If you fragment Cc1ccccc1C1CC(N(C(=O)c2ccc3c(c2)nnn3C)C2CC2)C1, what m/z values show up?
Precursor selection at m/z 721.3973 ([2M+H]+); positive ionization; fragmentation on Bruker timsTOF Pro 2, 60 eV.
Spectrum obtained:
104.0496 32
132.0450 182
145.1016 193
160.0513 999
217.1090 73
361.2024 182
